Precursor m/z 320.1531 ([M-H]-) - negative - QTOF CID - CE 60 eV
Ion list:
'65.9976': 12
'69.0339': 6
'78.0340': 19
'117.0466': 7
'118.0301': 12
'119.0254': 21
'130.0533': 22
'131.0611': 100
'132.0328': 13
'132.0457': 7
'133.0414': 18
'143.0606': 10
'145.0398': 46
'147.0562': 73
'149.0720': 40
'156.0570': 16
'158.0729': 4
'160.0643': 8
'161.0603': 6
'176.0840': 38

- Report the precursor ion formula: C18H18N5O-
- Key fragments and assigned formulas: 176.0840 C9H10N3O-; 149.0720 C8H9N2O-; 147.0562 C8H7N2O-; 145.0398 C8H5N2O-; 131.0611 C8H7N2-
- Looking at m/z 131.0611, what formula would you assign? C8H7N2-
- Elemental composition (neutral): C18H19N5O
- Rings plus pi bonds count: 12
- Structural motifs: nitrile; benzene ring; imidazole
- Putative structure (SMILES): CCc1c(CC)nn(CCc2nc3ccccc3[nH]2)c(=O)c1C#N
